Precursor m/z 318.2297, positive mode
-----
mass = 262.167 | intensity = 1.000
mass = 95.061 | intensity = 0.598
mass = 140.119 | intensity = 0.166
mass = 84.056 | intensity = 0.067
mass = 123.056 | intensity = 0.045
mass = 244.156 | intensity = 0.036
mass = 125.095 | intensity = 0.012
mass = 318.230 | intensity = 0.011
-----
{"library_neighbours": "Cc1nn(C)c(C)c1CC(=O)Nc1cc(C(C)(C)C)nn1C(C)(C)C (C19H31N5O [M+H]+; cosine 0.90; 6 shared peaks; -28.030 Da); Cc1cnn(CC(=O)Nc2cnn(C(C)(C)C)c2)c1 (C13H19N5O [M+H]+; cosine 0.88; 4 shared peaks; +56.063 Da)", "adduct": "[M+H]+", "neutral_mass": "317.2216", "candidate_formulas": "C15H32N3O2P (-2.5 ppm), C17H27N5O (+2.7 ppm), C16H31NO5 (+6.9 ppm), C14H31N5OS (-7.9 ppm); 8 CHNOPSFCl formulas within 10 ppm", "formula": "C17H27N5O", "fragments": "262.167 C13H20N5O+; 140.119 C7H14N3+; 95.061 C5H7N2+", "groups": "amide; pyrazole", "smiles": "Cn1cc(CC(=O)Nc2cc(C(C)(C)C)nn2C(C)(C)C)cn1", "name": "N-(1,3-di-tert-butyl-1H-pyrazol-5-yl)-2-(1-methyl-1H-pyrazol-4-yl)acetamide", "instrument": "Bruker timsTOF Pro 2", "collision_energy": "20/40/60 eV combined", "ccs": "181.8"}
